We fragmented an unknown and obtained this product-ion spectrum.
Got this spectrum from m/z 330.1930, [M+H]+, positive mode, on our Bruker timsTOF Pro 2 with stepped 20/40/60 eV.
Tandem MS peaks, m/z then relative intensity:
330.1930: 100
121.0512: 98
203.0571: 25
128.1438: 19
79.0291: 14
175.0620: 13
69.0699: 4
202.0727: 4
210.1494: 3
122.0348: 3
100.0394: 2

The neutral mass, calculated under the [M+H]+ assumption, is 330.1930 - 1.0073 = 329.1857 Da.
Mass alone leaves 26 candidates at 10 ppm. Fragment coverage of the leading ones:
C17H23N5O2 +1.7 ppm, 100%
C14H24FN5O3 -1.8 ppm, 98%
C15H28N3O3P -3.4 ppm, 100%
C16H28ClN3O2 -3.9 ppm, 98%
C12H24ClN9 +4.3 ppm, 99%
Fragments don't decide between C17H23N5O2 and C15H28N3O3P here. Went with C17H23N5O2 (+1.7 ppm, RDBE 9).
Fragment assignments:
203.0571 C9H7N4O2+, loss of C8H17N
175.0620 C8H7N4O+, loss of C9H17NO
128.1438 C8H18N+, loss of C9H6N4O2
121.0512 C5H5N4+, loss of C12H19NO2
79.0291 C4H3N2+, loss of C13H21N3O2
Candidate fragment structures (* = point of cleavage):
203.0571 *C(=O)CCc1nc(-c2ncccn2)no1
175.0620 *CCc1nc(-c2ncccn2)no1
128.1438 *N1CC(C)CCCC1C
79.0291 *c1ncccn1
Identified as C1CCC(C)CN(C(=O)CCc2nc(-c3ncccn3)no2)C1C (molecular formula C17H23N5O2).
